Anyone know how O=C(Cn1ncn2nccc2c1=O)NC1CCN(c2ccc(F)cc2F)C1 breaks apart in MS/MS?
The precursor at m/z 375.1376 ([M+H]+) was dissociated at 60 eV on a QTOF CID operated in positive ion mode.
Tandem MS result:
182.0778	12	C10H10F2N+
180.0623	5	C10H8F2N+
166.0470	2	C9H6F2N+
154.0466	2	C8H6F2N+
149.0461	63	C6H5N4O+
148.0308	5
142.0464	14	C7H6F2N+
140.0308	49	C7H4F2N+
127.0358	4	C7H5F2+
120.0248	7	C7H3FN+
113.0202	8	C6H3F2+
95.0244	100
CCS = 185.5
